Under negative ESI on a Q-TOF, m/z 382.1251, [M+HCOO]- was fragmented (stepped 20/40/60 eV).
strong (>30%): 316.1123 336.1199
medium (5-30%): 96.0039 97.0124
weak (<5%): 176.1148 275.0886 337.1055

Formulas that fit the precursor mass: C8H22ClF2N7OS (+1.7 ppm), C16H20FN3O2S (+2.6 ppm), C13H24FN3O2S2 (-7.4 ppm); 59 CHNOPSFCl formulas within 10 ppm
Chemical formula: C16H20FN3O2S
What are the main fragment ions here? 336.1199 C16H19FN3O2S-; 316.1123 C16H18N3O2S-
2D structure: c1ccsc1CC(=O)NCC1CC(F)CN1Cc1cc(C)no1
